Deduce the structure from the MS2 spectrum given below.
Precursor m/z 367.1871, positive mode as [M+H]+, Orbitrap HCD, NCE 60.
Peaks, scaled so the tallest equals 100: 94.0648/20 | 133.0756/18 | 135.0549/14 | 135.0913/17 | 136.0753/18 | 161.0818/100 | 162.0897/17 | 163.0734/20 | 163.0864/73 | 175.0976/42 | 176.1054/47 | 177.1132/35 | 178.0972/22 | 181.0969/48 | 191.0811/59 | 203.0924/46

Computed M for [M+H]+: 367.1871 - 1.0073 = 366.1798
My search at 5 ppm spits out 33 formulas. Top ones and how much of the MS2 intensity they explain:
C19H22N6O2 -1.6 ppm, 100%
C10H24FN10O2P -1.9 ppm, 83%
C16H23FN6O3 -4.8 ppm, 100%
Rather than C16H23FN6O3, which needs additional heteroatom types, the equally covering C19H22N6O2 is selected (-1.6 ppm, RDBE 12).
Subformula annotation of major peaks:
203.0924 C10H11N4O+, loss of C9H12N2O
191.0811 C10H11N2O2+, loss of C9H12N4
178.0972 C9H12N3O+, loss of C10H11N3O
177.1132 C9H13N4+, loss of C10H10N2O2
176.1054 C9H12N4+, loss of C10H11N2O2
175.0976 C9H11N4+, loss of C10H12N2O2
163.0864 C9H11N2O+, loss of C10H12N4O
161.0818 C8H9N4+, loss of C11H14N2O2
133.0756 C8H9N2+, loss of C11H14N4O2
Substructure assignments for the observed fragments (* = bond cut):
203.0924 *C(=O)Nc1ccc2nc(N(C)C)[nH]c2c1
191.0811 *C(=O)c1cncc(N2CCOCC2)c1
177.1132 *Nc1ccc2nc(N(C)C)[nH]c2c1
176.1054 *Nc1ccc2nc(N(C)C)[nH]c2c1
Correct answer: CN(C)c1nc2ccc(NC(=O)c3cncc(N4CCOCC4)c3)cc2[nH]1 with formula C19H22N6O2
